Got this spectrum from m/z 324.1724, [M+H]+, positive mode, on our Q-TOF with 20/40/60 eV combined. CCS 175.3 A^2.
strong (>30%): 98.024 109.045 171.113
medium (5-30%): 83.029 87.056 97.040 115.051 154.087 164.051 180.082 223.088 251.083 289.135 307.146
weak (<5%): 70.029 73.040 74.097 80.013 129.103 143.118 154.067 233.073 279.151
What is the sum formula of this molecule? C16H22FN3O3
Which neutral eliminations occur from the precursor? H3N (ammonia) to 307.146
Which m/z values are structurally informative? 109.045 = fluorobenzyl
Rings/DBs: 7
Canonical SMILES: CCC(C)NC(=O)C(CC(N)=O)NC(=O)Cc1cccc(F)c1
